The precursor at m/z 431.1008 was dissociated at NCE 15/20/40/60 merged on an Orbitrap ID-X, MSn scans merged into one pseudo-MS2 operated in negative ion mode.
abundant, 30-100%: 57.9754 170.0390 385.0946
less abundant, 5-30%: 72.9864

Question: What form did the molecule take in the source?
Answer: [M+HCOO]-
Question: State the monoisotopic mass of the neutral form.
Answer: 386.1024
Question: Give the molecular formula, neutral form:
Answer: C16H17F3N4O2S
Question: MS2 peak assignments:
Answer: 385.0946 C16H16F3N4O2S-, 170.0390 C6H8N3OS-
Question: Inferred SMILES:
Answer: CC(NC(=O)Nc1nnc(C2CCCO2)s1)c1cccc(C(F)(F)F)c1
Question: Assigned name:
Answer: 3-[5-(oxolan-2-yl)-1,3,4-thiadiazol-2-yl]-1-{1-[3-(trifluoromethyl)phenyl]ethyl}urea
